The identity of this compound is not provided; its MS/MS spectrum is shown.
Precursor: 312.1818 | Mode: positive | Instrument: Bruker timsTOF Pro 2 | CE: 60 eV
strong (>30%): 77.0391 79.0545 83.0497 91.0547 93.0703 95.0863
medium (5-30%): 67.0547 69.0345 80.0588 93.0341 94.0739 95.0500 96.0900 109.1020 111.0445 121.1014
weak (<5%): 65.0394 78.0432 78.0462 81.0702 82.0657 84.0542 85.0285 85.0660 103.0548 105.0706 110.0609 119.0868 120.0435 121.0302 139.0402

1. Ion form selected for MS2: [M+H]+
2. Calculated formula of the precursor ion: C16H26NO5+
3. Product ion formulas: 95.0863 C7H11+; 93.0703 C7H9+; 77.0391 C6H5+
4. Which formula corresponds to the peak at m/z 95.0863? C7H11+
5. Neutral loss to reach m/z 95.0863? C9H15NO5
6. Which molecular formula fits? C16H25NO5
7. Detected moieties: amide; alcohol
8. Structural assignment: O=C(NC1CCOC2(CCCC2)C1)C1=CC(O)C(O)C(O)C1
